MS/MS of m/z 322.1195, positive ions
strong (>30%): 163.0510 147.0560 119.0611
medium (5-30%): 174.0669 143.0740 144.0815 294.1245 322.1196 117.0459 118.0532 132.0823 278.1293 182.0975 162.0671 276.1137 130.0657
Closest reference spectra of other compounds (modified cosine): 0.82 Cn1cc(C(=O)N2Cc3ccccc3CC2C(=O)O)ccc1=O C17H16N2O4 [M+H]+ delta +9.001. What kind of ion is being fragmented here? [M+H]+. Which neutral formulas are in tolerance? C10H17ClFN7O2 (+1.9 ppm), C18H15N3O3 (+2.7 ppm), C17H20ClNO3 (-3.0 ppm), C10H20ClN7OS (-5.1 ppm), C11H23F3NO2PS (-5.3 ppm); 51 CHNOPSFCl formulas within 10 ppm. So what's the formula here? C18H15N3O3. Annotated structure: O=C(O)C1Cc2ccccc2CN1C(=O)c1ccc2nccn2c1. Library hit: 2-{imidazo[1,2-a]pyridine-6-carbonyl}-1,2,3,4-tetrahydroisoquinoline-3-carboxylic acid. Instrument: Bruker timsTOF Pro 2. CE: 40 eV. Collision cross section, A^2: 179.8.
